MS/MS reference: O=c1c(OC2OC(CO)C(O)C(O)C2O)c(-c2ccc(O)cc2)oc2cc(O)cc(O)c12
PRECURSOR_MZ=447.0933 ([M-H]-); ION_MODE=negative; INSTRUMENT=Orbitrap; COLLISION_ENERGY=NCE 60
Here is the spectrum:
BIG PEAKS: [255.029 [C14H7O5-] 227.034]
MID-SIZE PEAKS: [284.031 [C15H8O6-] 285.039 [C15H9O6-]]
SMALL PEAKS: [256.036 [C14H8O5-] 229.050]
